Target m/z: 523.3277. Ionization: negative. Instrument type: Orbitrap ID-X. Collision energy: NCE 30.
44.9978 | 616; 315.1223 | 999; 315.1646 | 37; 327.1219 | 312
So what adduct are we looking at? [M+HCOO]-. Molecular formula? C28H46O6. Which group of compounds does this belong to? Bile acids, alcohols and derivatives. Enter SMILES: CC(C)C(C)CC(O)C(C)(O)C1CCC2(O)C3=CC(=O)C4CC(O)C(O)CC4(C)C3CCC12C. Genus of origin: Polyporus.
